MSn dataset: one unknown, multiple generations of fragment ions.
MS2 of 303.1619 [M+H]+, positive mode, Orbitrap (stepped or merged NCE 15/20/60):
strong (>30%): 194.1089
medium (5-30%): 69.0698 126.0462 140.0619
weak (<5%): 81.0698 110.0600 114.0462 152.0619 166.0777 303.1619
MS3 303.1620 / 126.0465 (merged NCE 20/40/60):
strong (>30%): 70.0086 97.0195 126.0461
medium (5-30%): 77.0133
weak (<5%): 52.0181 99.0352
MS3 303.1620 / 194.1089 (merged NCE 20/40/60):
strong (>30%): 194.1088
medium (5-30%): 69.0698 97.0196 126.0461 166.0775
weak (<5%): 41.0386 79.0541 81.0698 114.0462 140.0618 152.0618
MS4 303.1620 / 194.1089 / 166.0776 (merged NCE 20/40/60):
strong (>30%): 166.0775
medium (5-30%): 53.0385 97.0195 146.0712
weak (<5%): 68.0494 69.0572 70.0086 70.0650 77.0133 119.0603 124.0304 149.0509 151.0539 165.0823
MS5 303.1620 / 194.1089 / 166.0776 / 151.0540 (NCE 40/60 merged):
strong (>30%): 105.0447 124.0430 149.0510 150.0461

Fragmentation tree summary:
C16H20FN4O+, minus C11H15NO gives C5H5FN3+
C16H20FN4O+, minus C6H7NO gives C10H13FN3+, minus C2H4 gives C8H9FN3+, minus CH3 gives C7H6FN3+
Q: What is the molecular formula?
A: C16H19FN4O
Q: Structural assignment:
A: Cc1cnccc1OCC1CCN(c2ncncc2F)CC1
